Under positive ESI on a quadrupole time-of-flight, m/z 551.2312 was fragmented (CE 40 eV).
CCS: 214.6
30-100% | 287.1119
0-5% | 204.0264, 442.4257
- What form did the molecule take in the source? [2M+Na]+
- Suggest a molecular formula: C12H16N4O3
- Determine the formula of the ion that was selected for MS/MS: C24H32N8NaO6+
- Assign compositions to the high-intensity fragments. 287.1119 C12H16N4NaO3+
- How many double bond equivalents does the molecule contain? 7
